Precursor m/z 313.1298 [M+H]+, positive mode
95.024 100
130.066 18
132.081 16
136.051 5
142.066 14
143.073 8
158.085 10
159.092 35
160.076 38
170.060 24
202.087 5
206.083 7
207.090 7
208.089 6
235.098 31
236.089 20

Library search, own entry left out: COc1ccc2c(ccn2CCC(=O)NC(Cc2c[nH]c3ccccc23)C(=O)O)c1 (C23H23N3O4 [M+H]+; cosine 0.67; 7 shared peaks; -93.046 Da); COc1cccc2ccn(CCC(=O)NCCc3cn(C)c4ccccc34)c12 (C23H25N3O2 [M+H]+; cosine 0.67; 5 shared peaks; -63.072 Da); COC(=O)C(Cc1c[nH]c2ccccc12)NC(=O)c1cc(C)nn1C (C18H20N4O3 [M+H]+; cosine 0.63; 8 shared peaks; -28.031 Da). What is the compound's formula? C16H16N4O3. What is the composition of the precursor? C16H17N4O3+. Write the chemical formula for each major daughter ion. 235.098 C14H11N4+; 170.060 C11H8NO+; 160.076 C10H10NO+; 159.092 C10H11N2+; 142.066 C10H8N+; 132.081 C9H10N+; 130.066 C9H8N+; 95.024 C4H3N2O+. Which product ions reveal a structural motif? 159.092 = tryptophan immonium, 130.066 = indolylmethyl (quinolinium). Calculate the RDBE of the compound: 11. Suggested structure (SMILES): C(=O)(NC(Cc1c[nH]c2ccccc12)C(=O)OC)c1cc[nH]n1. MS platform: Bruker timsTOF Pro 2. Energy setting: 40 eV. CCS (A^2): 166.6.
